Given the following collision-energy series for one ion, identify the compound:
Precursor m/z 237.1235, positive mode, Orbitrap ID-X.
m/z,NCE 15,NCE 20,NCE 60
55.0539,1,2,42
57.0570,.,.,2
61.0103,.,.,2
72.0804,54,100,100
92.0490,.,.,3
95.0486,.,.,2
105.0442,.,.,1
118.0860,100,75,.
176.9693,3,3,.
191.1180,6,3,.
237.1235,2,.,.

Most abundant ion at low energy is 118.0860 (C5H12NO2+); at high energy it is 72.0804 (C4H10N+).
What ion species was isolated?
[M+H]+
What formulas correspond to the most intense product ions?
118.0860 C5H12NO2+, 72.0804 C4H10N+, 55.0539 C4H7+
What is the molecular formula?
C12H16N2O3
Can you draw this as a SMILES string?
CC(C)C(NC(=O)Nc1ccccc1)C(=O)O
